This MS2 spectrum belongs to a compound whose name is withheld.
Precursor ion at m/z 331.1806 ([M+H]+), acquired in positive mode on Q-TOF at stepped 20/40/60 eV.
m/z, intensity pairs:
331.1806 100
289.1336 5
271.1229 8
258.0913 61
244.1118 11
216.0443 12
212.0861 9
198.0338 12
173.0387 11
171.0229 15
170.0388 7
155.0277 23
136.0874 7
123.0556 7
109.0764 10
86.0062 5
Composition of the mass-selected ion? C14H27N4O3S+. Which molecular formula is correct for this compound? C14H26N4O3S. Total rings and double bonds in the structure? 4. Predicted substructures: amide, sulfonamide, pyrazole. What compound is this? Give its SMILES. CCN(CC)S(=O)(=O)c1c(C)nn(CC(=O)NC(C)C)c1C. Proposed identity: 2-[4-(diethylsulfamoyl)-3,5-dimethyl-1H-pyrazol-1-yl]-N-(propan-2-yl)acetamide.
